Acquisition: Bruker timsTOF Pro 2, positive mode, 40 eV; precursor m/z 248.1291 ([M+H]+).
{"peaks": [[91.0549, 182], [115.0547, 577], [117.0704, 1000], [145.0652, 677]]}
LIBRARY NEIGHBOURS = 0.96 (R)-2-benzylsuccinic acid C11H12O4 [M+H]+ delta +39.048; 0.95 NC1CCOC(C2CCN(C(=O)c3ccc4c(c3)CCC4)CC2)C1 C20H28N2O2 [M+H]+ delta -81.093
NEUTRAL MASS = 247.1208
FORMULA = C14H17NO3
FRAGMENTS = 145.0652 C10H9O+, 117.0704 C9H9+, 115.0547 C9H7+, 91.0549 C7H7+
SMILES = CC(CNC(=O)c1cccc2c1CCC2)C(=O)O
